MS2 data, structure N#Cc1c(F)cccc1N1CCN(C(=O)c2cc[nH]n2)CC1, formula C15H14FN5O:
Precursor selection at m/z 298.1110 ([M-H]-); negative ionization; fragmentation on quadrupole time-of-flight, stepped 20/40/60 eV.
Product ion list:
intense, >30%: m/z 135.036 [C7H4FN2-]
moderate, 5-30%: m/z 136.052 [C6H6N3O-] / 159.036 [C9H4FN2-] / 204.057 / 298.114
faint, <5%: m/z 93.045 [C5H5N2-] / 162.067 [C8H8N3O-]
CCS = 178.5
